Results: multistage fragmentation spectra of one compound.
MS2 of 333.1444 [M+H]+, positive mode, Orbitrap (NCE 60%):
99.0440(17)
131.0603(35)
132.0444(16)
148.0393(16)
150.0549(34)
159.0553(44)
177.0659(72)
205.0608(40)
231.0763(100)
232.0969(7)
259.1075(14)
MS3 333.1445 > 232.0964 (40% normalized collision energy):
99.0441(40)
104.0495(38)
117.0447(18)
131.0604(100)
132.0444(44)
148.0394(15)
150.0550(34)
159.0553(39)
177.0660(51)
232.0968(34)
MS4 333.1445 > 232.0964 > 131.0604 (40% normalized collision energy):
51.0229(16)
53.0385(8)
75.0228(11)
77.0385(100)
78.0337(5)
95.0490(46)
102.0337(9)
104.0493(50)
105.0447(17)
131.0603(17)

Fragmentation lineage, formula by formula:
C17H21N2O5+ -(C4H7NO2)-> C13H14NO3+
{"formula": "C17H20N2O5", "smiles": "CCOC(=O)C(CC)c1cc2n(c(=O)c1C#N)CCC21OCCO1"}
